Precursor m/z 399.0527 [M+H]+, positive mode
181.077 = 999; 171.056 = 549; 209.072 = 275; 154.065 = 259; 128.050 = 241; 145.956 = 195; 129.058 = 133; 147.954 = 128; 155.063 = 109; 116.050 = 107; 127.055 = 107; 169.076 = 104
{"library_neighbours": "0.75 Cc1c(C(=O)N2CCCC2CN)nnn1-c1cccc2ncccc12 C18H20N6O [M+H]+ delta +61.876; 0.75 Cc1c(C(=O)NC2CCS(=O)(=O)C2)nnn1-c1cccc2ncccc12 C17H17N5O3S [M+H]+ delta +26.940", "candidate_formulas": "C18H12Cl2N6O (+1.2 ppm), C20H14O7S (-1.5 ppm), C16H17Cl2N4O2P (-3.0 ppm), C15H20ClFO5S2 (+7.4 ppm); 243 CHNOPSFCl formulas within 10 ppm", "formula": "C18H12Cl2N6O", "precursor_ion": "C18H13Cl2N6O+", "fragments": "145.956 C5H2Cl2N+; 129.058 C9H7N+; 128.050 C9H6N+", "smiles": "Cc1c(C(=O)Nc2cc(Cl)c(Cl)cn2)nnn1-c1cccc2cnccc12", "instrument": "Bruker timsTOF Pro 2", "collision_energy": "60 eV", "ccs": "206.8"}
